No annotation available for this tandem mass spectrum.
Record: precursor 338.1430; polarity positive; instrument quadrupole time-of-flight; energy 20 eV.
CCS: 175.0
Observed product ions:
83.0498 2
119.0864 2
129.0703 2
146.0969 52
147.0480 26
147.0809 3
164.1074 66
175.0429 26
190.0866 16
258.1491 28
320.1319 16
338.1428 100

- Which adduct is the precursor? [M+H]+
- Neutral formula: C17H23NO4S
- Key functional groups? amide; alcohol; benzene ring
- Which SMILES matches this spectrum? CS(=O)(=O)CC1(CC(=O)N2CCc3ccccc3C2CO)CC1
